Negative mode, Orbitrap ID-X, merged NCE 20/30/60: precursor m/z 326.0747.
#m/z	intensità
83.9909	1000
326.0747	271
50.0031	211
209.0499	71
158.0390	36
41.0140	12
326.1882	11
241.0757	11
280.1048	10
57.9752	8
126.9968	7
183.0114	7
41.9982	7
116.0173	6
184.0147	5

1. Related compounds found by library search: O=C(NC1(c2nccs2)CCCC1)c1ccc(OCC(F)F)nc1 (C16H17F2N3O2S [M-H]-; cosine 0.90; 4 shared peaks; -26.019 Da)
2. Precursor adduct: [M-H]-
3. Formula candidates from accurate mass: C8H13F3N7O2P (-0.2 ppm), C12H17N5O2S2 (-1.2 ppm), C12H12ClF2N7 (+2.7 ppm); 37 CHNOPSFCl formulas within 5 ppm
4. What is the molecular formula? C12H17N5O2S2
5. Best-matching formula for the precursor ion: C12H16N5O2S2-
6. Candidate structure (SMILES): COCCc1nsc(NC(C)CNC(=O)c2ccsn2)n1
